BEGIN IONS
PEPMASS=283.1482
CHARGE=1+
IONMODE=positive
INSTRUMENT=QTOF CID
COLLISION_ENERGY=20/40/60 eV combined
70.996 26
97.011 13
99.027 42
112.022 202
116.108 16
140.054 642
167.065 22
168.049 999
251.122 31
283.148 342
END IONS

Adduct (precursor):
[M+H]+
Elemental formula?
C14H22N2O2S
Canonical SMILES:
COCC1CCC1NC(=O)CCCc1csc(C)n1
